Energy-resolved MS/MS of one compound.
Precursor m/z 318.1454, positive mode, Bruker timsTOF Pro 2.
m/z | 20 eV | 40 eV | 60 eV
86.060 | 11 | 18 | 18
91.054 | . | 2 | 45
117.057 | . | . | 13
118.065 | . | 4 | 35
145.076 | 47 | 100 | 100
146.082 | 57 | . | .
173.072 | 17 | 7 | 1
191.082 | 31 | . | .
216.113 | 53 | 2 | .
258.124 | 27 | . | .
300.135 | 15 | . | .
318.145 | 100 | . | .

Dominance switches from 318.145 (C16H20N3O4+) to 145.076 (C9H9N2+) across the collision energy range.
1. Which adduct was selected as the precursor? [M+H]+
2. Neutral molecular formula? C16H19N3O4
3. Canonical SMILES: Cn1nc(CC(=O)N2CCOCC2CC(=O)O)c2ccccc21
4. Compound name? 2-{4-[2-(1-methyl-1H-indazol-3-yl)acetyl]morpholin-3-yl}acetic acid
